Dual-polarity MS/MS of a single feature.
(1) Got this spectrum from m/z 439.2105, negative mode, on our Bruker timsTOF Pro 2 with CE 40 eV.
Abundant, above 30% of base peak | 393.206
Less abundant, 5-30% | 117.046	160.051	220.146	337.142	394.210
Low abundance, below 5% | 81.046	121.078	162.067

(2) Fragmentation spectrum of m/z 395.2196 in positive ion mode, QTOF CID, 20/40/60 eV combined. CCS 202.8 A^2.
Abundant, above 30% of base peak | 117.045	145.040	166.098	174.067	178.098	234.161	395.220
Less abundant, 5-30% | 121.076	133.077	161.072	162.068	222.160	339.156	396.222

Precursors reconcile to 394.2123 from 439.2105 as [M+HCOO]-, 394.2123 from 395.2196 as [M+H]+.
Q: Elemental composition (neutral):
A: C21H26N6O2
Q: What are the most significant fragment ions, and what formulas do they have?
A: from the [M+HCOO]- precursor, 393.206 C21H25N6O2-; 337.142 C17H17N6O2-; 220.146 C12H18N3O-; 160.051 C8H6N3O-; 117.046 C7H5N2-
Q: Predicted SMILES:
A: Cn1cc(C2C(CNC(=O)c3ccn4cncc4c3)CC(=O)N2C(C)(C)C)cn1
